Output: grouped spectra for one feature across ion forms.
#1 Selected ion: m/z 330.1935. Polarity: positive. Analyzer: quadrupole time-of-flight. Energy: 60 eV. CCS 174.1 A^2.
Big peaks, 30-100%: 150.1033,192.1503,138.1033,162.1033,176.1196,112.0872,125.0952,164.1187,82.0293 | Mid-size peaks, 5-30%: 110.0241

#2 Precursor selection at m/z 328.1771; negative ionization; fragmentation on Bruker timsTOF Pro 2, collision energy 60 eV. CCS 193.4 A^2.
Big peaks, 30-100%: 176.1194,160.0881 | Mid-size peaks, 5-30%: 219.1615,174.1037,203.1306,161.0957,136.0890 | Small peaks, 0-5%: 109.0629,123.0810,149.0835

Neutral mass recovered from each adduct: 329.1862 from 330.1935 as [M+H]+, 329.1844 from 328.1771 as [M-H]-.
Formula	C17H23N5O2
Fragments	from the [M+H]+ precursor, 192.1503 C11H18N3+, 176.1196 C10H14N3+, 162.1033 C9H12N3+, 150.1033 C8H12N3+, 138.1033 C7H12N3+
Smiles	CC(C)c1n[nH]c(C2CN(C(=O)Cc3ccon3)CC2C2CC2)n1
